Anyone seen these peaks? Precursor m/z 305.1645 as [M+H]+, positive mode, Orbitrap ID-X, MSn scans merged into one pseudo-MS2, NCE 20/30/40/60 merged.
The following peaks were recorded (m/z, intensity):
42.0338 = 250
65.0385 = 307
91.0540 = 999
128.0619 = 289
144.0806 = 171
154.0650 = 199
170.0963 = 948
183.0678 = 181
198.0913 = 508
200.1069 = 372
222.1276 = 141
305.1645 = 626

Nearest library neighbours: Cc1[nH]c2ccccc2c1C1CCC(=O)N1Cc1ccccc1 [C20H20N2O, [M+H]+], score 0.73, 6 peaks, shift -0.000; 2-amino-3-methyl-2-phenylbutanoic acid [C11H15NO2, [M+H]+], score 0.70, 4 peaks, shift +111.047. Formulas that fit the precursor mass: C20H20N2O (-1.1 ppm), C12H22ClFN6 (-2.1 ppm), C9H22F2N4O5 (+4.6 ppm), C17H21FN2O2 (-4.9 ppm); 11 CHNOPSFCl formulas within 5 ppm. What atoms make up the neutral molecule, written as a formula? C20H20N2O. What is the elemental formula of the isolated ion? C20H21N2O+. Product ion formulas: 200.1069 C13H14NO+; 198.0913 C13H12NO+; 183.0678 C12H9NO+; 170.0963 C12H12N+; 154.0650 C11H8N+; 128.0619 C10H8+; 91.0540 C7H7+; 42.0338 C2H4N+. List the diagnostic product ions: 91.0540 = benzyl/tropylium. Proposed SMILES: c12ccccc1c(C1CCC(=O)N1Cc1ccccc1)cn2C.
